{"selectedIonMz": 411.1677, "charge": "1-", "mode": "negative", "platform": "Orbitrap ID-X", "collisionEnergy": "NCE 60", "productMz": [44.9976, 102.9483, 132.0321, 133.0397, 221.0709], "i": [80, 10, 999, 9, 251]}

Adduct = [M+HCOO]-
Candidate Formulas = C20H22N4O3 (+0.8 ppm), C17H31FO3S2 (-1.0 ppm), C12H23F5N4O3 (+1.3 ppm), C10H20F2N10O3 (+1.9 ppm); 33 CHNOPSFCl formulas within 5 ppm
Formula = C20H22N4O3
Smiles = c1cccc(CNC(=O)Nc2ccc3onc(CN4CCOCC4)c3c2)c1
